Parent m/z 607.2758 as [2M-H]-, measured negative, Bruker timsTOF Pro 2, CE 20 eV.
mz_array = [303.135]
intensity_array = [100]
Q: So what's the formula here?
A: C16H20N2O4
